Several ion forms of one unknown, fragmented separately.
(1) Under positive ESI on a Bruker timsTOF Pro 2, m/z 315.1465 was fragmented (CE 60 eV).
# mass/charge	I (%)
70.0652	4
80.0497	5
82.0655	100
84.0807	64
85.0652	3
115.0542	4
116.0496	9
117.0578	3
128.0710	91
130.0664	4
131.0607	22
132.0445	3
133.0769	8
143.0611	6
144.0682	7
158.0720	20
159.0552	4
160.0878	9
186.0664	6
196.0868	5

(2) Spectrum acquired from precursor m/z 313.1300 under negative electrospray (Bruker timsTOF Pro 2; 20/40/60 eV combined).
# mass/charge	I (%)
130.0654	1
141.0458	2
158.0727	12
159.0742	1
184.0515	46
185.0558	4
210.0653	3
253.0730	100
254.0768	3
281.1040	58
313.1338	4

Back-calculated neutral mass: 314.1392 from 315.1465 as [M+H]+, 314.1373 from 313.1300 as [M-H]-.
MolecularFormula: C16H18N4O3. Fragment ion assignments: from the [M+H]+ precursor, 160.0878 C9H10N3+; 158.0720 C9H8N3+; 128.0710 C6H10NO2+; 84.0807 C5H10N+; 82.0655 C5H8N+. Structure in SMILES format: COC(=O)N1CCCC1C(=O)Nc1ccc(-c2cc[nH]n2)cc1.
